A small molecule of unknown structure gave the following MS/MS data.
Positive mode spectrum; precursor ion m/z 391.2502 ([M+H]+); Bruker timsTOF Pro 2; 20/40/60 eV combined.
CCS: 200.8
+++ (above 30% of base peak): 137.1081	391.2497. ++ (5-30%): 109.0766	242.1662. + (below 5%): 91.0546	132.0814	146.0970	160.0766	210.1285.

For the [M+H]+ case the neutral comes to 391.2502 - 1.0073 = 390.2429 Da.
10 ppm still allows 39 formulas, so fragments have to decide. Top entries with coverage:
C21H31FN4O2 -0.5 ppm, 100%
C24H30N4O +2.5 ppm, 100%
C21H34N4OS -6.2 ppm, 100%
Tied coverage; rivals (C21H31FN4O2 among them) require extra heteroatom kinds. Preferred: C24H30N4O, +2.5 ppm, RDBE 12.
Which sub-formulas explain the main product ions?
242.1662 C15H20N3+, loss of C9H11NO
160.0766 C10H10NO+, loss of C14H21N3
137.1081 C8H13N2+, loss of C16H18N2O
109.0766 C6H9N2+, loss of C18H22N2O
Each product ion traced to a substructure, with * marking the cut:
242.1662 *C(NCCCn1nc(C)cc1C)c1ccccc1
137.1081 *CCCn1nc(C)cc1C
109.0766 *Cn1nc(C)cc1C
Conclusion: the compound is Cc1ccc(C)c(NC(=O)C(NCCCn2nc(C)cc2C)c2ccccc2)c1, formula C24H30N4O.
